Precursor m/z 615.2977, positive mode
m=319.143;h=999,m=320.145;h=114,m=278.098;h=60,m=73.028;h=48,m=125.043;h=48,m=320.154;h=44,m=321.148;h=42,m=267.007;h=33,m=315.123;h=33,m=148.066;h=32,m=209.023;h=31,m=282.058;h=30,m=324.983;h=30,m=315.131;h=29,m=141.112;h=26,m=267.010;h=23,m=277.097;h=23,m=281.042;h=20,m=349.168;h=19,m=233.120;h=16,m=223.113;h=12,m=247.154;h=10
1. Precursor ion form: [2M+Na]+
2. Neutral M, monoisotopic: 296.1536
3. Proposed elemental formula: C15H21FN2O3
4. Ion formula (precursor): C30H42F2N4NaO6+
5. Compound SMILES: CC(C)Oc1ccc(CNC(=O)N2CCOCC2)cc1F
6. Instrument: Bruker timsTOF Pro 2
7. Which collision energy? 60 eV
8. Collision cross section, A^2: 239.2
